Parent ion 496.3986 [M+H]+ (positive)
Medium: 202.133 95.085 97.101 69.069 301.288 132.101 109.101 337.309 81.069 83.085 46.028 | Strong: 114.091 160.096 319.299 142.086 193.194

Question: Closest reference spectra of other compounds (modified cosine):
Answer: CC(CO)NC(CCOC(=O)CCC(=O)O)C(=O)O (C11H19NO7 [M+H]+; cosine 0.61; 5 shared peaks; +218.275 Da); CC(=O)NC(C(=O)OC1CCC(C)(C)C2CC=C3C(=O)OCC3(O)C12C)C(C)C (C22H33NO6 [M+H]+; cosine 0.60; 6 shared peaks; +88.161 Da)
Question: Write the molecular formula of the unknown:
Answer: C29H53NO5
Question: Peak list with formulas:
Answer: 319.299 C22H39O+, 160.096 C7H14NO3+, 114.091 C6H12NO+
Question: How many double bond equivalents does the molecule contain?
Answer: 4
Question: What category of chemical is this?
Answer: Carboxylic acids and derivatives / Amino acids, peptides, and analogues
Question: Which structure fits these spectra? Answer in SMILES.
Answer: CC(C)CC(NC=O)C(=O)OC(CCCCCCCCCCC)CC1OC(=O)C1CCCCCC
Question: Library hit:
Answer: orlistat
Question: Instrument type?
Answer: Orbitrap ID-X
Question: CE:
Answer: 20% (normalized)
